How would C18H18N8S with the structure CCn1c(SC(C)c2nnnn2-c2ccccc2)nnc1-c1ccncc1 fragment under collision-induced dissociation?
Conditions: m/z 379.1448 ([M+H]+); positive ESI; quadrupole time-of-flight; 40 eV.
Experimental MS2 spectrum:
233.086 2 C11H13N4S+
207.070 11 C9H11N4S+
205.055 11 C9H9N4S+
179.039 100 C7H7N4S+
178.031 4 C7H6N4S+
145.076 50
119.060 3
118.053 6
105.045 11
104.050 3
92.050 4
77.039 7 C6H5+
Ion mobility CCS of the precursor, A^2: 194.5
